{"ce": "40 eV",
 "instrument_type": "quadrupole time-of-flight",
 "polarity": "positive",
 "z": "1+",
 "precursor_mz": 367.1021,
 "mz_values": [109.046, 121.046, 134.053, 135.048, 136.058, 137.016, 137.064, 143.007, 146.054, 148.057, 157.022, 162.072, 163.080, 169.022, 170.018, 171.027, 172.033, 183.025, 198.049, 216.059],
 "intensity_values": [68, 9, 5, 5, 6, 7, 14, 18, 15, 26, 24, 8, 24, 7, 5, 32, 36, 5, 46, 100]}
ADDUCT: [M+H]+
CANDIDATE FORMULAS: C18H17ClF2N2O2 (+0.4 ppm), C11H25ClFN2O4PS (+0.8 ppm), C8H21Cl2FN8OS (+7.7 ppm), C13H22N2O6S2 (+7.9 ppm); 139 CHNOPSFCl formulas within 10 ppm
FORMULA: C18H17ClF2N2O2
GROUPS: urea, benzene ring, morpholine, aryl fluoride, aryl chloride
SMILES: O=C(NCc1ccc(F)cc1)N1CCOC(c2ccc(F)c(Cl)c2)C1
